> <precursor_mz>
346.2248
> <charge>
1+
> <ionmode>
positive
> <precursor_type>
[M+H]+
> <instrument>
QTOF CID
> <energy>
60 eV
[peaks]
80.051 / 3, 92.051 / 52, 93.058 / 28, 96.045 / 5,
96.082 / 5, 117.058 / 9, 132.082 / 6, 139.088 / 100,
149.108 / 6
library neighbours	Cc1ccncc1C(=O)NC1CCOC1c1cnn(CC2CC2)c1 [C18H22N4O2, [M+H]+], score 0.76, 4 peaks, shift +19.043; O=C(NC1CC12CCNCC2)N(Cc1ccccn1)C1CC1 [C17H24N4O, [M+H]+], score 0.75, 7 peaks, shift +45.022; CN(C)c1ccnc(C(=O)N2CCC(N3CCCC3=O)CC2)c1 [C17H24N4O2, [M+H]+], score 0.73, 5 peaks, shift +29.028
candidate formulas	C15H28FN5O3 (-0.3 ppm), C18H27N5O2 (+3.0 ppm), C15H31ClF3N3 (+4.8 ppm), C15H28F5N3 (-8.2 ppm); 17 CHNOPSFCl formulas within 10 ppm
formula	C18H27N5O2
precursor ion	C18H28N5O2+
smiles	CNC(=O)CN1CCC(NC(=O)N(Cc2ccccn2)C2CC2)CC1
name	2-[4-({cyclopropyl[(pyridin-2-yl)methyl]carbamoyl}amino)piperidin-1-yl]-N-methylacetamide
